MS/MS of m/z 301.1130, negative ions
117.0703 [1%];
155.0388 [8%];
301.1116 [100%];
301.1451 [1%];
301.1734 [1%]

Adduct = [M-H]-
Candidate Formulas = C15H18N4OS (+0.5 ppm), C11H21ClF2N2O3 (-2.0 ppm), C13H23N2O2PS (-5.0 ppm); 21 CHNOPSFCl formulas within 5 ppm
Formula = C15H18N4OS
Groups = amide, thioether, benzene ring
Smiles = CCC(C(=O)Nc1nnc2n1CCCS2)c1ccccc1
Name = 2-phenyl-N-{5H,6H,7H-[1,2,4]triazolo[3,4-b][1,3]thiazin-3-yl}butanamide
Instrument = Orbitrap ID-X
Collision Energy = NCE 20%
